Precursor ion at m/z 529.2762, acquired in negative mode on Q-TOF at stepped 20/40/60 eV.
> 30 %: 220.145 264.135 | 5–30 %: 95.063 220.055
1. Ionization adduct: [2M-H]-
2. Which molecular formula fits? C13H19N3O3
3. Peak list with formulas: 264.135 C13H18N3O3-; 220.145 C12H18N3O-; 95.063 C5H7N2-
4. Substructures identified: carboxylic acid, amide, piperidine, pyrazole
5. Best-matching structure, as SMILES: Cc1cc(C(=O)N2CCCCC2CC(=O)O)nn1C
